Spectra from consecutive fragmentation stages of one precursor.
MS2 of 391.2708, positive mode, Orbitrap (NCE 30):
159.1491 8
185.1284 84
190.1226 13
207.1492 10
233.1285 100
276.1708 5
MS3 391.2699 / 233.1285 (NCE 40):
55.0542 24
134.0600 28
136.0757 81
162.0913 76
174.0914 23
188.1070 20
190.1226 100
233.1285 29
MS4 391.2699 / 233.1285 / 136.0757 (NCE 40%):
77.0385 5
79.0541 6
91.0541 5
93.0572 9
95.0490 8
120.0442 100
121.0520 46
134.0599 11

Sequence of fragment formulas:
C21H35N4O3+, minus C8H18N2O gives C13H17N2O2+, minus C5H7NO gives C8H10NO+
{"adduct": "[M+H]+", "formula": "C21H34N4O3", "smiles": "COc1ccccc1N1CCC(NC(=O)NCCN2CCOC(C)(C)C2)CC1"}
